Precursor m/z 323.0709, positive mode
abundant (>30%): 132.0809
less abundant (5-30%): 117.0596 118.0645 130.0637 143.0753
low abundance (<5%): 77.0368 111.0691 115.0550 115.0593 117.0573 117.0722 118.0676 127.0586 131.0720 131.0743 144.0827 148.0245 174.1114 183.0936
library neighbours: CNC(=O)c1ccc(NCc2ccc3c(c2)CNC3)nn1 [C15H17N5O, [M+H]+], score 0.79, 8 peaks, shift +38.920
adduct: [M+H]+
formula: C14H14N2O5S
fragments: 132.0809 C9H10N+; 118.0645 C8H8N+; 117.0573 C8H7N+
smiles: O=C(O)C1CCN(S(=O)(=O)Cc2ccon2)c2ccccc21
instrument: Bruker timsTOF Pro 2
collision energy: 60 eV
ccs: 165.3
